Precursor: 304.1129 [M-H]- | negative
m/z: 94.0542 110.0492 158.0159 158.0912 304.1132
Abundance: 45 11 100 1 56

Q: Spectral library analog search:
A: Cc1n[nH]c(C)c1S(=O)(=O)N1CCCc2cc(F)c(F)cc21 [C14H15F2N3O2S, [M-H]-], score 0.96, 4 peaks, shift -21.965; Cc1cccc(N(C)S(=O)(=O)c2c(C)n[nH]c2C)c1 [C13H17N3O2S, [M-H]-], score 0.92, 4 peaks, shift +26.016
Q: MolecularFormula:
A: C15H19N3O2S
Q: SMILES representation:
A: Cc1ccc2c(c1)CCCN2S(=O)(=O)c1c(C)n[nH]c1C
Q: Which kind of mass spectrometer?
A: Bruker timsTOF Pro 2
Q: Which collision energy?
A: 20/40/60 eV combined
Q: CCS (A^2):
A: 168.3
